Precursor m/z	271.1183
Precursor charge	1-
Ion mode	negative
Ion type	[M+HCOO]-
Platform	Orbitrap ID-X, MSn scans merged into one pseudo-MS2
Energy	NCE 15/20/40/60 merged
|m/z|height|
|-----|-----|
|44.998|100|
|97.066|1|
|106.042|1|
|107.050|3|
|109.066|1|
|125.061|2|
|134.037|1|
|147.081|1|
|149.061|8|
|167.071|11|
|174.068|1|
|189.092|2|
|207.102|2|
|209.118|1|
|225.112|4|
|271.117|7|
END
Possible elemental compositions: C10H20F2OS (-0.9 ppm), C12H18O4 (-1.8 ppm), C6H19N4O3P (+2.7 ppm); 5 CHNOPSFCl formulas within 5 ppm
Which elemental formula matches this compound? C12H18O4
Precursor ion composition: C13H19O6-
What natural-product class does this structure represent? Terpenoids / Meroterpenoids / Miscellaneous meroterpenoids
Output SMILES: CC(C)(O)C=CC1=CC(=O)C(C)(O)CC1O
Name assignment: acremine A
Most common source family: Bionectriaceae
